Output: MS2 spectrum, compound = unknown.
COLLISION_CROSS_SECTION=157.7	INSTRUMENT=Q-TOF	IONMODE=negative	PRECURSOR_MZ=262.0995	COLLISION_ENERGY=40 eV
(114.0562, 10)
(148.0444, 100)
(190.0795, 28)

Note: [M-H]- assumed; M = 262.0995 + 1.0073 = 263.1068 Da.
Accurate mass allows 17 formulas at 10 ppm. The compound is C13H14FN3O2 (-0.9 ppm, 8 rings plus double bonds).
So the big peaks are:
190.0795 C10H9FN3-, loss of C3H4O2
148.0444 C8H5FN2-, loss of C5H8NO2
114.0562 C5H8NO2-, loss of C8H5FN2
For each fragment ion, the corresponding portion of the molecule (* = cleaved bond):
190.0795 *CCN(*)Cc1nc2c(F)cccc2[nH]1
148.0444 *Cc1nc2c(F)cccc2[nH]1
114.0562 *N1CCCC1C(=O)O
It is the C13H14FN3O2 compound drawn as O=C(O)C1CCCN1Cc1nc2c(F)cccc2[nH]1.
